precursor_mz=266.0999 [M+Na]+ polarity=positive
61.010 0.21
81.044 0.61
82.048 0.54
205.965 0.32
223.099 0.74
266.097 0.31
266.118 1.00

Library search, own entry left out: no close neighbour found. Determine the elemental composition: C11H17NO5. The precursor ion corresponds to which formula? C11H17NNaO5+. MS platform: Orbitrap ID-X. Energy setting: merged NCE 20/45.
